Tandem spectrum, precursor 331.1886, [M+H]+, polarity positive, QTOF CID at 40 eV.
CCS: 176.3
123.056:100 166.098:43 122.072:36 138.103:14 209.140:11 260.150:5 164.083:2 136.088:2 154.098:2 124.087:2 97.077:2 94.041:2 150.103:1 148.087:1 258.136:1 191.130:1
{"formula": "C16H22N6O2", "smiles": "CCc1cc(C(=O)N2CCOC(c3ccnc(N(C)C)n3)C2)[nH]n1"}
